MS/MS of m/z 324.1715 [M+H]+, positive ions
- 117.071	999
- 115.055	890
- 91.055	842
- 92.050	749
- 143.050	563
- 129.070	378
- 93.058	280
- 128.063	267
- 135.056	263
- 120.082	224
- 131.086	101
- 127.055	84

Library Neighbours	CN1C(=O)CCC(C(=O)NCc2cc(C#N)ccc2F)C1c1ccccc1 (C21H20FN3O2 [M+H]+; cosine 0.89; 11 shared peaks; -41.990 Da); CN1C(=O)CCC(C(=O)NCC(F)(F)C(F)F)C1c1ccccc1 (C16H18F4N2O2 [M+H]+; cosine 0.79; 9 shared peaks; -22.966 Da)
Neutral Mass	323.1634
Candidate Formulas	C19H21N3O2 (+2.6 ppm), C9H22FN9OS (-3.0 ppm), C13H23F2N3O4 (-4.5 ppm), C14H27FNO4P (-6.0 ppm); 29 CHNOPSFCl formulas within 10 ppm
Formula	C19H21N3O2
Fragments	143.050 C10H7O+; 117.071 C9H9+; 115.055 C9H7+; 92.050 C6H6N+; 91.055 C7H7+
Diagnostic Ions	91.055 = benzyl/tropylium
Smiles	C1(C(=O)NCc2cccnc2)CCC(=O)N(C)C1c1ccccc1
Instrument	Bruker timsTOF Pro 2
Collision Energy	60 eV
Ccs	173.3
